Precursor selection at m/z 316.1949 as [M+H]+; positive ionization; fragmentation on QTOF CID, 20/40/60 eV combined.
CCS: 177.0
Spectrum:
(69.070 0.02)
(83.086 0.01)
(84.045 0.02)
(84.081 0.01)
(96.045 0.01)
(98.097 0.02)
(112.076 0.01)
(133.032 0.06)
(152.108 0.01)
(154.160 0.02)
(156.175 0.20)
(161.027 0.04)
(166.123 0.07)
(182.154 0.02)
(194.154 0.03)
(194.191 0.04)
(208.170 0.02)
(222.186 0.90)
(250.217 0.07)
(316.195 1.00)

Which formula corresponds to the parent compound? C16H29NO3S
Proposed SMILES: CC(C)(C)C1CCCN(C(=O)CC2CCS(=O)(=O)C2)CC1
